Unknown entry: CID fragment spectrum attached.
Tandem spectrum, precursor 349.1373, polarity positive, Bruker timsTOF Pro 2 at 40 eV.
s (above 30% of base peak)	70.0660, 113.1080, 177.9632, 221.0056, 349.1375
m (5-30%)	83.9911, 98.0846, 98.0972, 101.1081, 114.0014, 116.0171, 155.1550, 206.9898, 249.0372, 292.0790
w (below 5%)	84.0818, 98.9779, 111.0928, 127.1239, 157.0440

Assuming [M+H]+, what neutral mass results? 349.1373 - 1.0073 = 348.1300 Da.
A 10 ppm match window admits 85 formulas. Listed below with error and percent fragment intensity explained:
C13H24N4O3S2 +3.0 ppm, 100%
C9H20F3N6O3P +3.9 ppm, 86%
C15H23Cl2FN4 +4.7 ppm, 89%
The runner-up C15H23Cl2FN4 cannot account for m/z 114.0014, which C13H24N4O3S2 explains as C4H4NOS+.
Of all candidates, C13H24N4O3S2 explains the product ions best (+3.0 ppm, RDBE 4).
What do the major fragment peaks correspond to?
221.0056 C6H9N2O3S2+, loss of C7H16N2
177.9632 C4H4NO3S2+, loss of C9H21N3
114.0014 C4H4NOS+, loss of C9H21N3O2S
113.1080 C6H13N2+, loss of C7H12N2O3S2
101.1081 C5H13N2+, loss of C8H12N2O3S2
98.0846 C5H10N2+, loss of C8H15N2O3S2
70.0660 C4H8N+, loss of C9H17N3O3S2
Substructure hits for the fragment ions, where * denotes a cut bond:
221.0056 *C(C)NS(=O)(=O)c1cc(OC)ns1
177.9632 *S(=O)(=O)c1cc(OC)ns1
114.0014 *c1cc(OC)ns1
113.1080 *CN1CCN(C)CC1
Match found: C13H24N4O3S2 / COc1cc(S(=O)(=O)NC(C)CCN2CCN(C)CC2)sn1
